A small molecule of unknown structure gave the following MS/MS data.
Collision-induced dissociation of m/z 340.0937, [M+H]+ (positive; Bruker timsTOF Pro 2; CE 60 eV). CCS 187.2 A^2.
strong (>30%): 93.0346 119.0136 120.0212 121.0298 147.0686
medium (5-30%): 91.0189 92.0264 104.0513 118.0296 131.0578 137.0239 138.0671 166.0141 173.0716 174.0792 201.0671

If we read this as [M+H]+, the neutral should be 340.0937 - 1.0073 = 339.0864 Da.
The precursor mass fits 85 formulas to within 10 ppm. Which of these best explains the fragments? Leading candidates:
C10H13N9O3S +0.6 ppm, 98%
C14H14FN3O6 -0.7 ppm, 100%
C17H13N3O5 +2.7 ppm, 98%
Tied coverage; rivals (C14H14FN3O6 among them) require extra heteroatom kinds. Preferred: C17H13N3O5, +2.7 ppm, RDBE 13.
Annotated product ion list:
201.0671 C11H9N2O2+, loss of C6H5NO3
174.0792 C10H10N2O+, loss of C7H4NO4
166.0141 C7H4NO4+, loss of C10H10N2O
121.0298 C7H5O2+, loss of C10H9N3O3
119.0136 C7H3O2+, loss of C10H11N3O3
93.0346 C6H5O+, loss of C11H9N3O4
91.0189 C6H3O+, loss of C11H11N3O4
Note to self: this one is Cc1cnc(-c2cccc(NC(=O)c3ccc([N+](=O)[O-])c(O)c3)c2)o1, C17H13N3O5.
